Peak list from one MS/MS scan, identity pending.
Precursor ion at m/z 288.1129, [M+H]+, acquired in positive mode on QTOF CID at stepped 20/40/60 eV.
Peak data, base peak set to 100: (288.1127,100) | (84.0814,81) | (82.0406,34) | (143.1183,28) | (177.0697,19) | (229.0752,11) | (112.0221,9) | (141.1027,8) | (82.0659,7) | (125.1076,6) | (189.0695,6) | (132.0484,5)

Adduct [M+H]+ -> M = 288.1129 - 1.0073 = 287.1056 Da
Neutral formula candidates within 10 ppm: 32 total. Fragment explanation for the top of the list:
C10H14F5N3O -0.3 ppm, 96%
C10H17N5O3S +1.4 ppm, 100%
C12H18ClN3O3 +6.8 ppm, 93%
C11H18N3O4P +7.4 ppm, 93%
C8H16F3N5OS +10.0 ppm, 100%
Fragment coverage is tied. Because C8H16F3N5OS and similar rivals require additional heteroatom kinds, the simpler C10H17N5O3S is chosen (+1.4 ppm; RDBE 5).
Main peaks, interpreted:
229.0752 C8H13N4O2S+, loss of C2H5NO
189.0695 C7H13N2O2S+, loss of C3H5N3O
177.0697 C6H13N2O2S+, loss of C4H5N3O
143.1183 C7H15N2O+, loss of C3H3N3O2S
141.1027 C7H13N2O+, loss of C3H5N3O2S
125.1076 C7H13N2+, loss of C3H5N3O3S
84.0814 C5H10N+, loss of C5H8N4O3S; tetrahydropyridinium (piperidine type)
82.0659 C5H8N+, loss of C5H10N4O3S
82.0406 C3H4N3+, loss of C7H14N2O3S
Pieces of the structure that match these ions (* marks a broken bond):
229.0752 *C1CCCCN1S(=O)(=O)c1cnnn1C
143.1183 *N1CCCCC1C(=O)NC
141.1027 *N1CCCCC1C(=O)NC
84.0814 *C1CCCCN1*
Candidate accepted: CNC(=O)C1CCCCN1S(=O)(=O)c1cnnn1C, C10H17N5O3S.
